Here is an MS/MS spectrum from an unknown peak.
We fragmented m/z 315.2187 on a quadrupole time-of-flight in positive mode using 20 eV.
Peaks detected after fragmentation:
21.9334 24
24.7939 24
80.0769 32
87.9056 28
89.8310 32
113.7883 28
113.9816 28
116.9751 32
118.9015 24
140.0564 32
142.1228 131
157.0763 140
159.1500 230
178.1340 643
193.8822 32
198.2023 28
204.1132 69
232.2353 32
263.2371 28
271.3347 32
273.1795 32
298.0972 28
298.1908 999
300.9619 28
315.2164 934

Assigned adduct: [M+H]+. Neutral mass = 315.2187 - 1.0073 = 314.2114 Da.
Tolerance 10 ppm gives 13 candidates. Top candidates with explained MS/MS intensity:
C18H26N4O +2.4 ppm, 81%
C16H31N2O2P -2.8 ppm, 76%
C8H24F2N10O +3.7 ppm, 81%
Tied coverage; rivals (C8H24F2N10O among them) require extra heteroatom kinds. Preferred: C18H26N4O, +2.4 ppm, RDBE 8.
Explained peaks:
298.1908 C18H24N3O+, loss of ammonia (H3N)
204.1132 C11H14N3O+, loss of C7H13N
178.1340 C10H16N3+, loss of C8H11NO
157.0763 C10H9N2+, loss of C8H18N2O
The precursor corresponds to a C18H26N4O species with structure CN(C)c1nccc2c1CN(C(=O)C1CC3CC(N)C3C1)CC2.
